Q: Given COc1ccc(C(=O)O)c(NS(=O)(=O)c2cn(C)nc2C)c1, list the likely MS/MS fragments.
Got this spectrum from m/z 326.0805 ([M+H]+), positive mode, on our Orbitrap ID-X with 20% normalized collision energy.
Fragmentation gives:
mz | abundance | Ion
150.0556 | 100 | C8H8NO2+
159.0229 | 14 | 
167.0583 | 3 | C8H9NO3+
308.0718 | 9 | C13H14N3O4S+
326.0784 | 3 | 
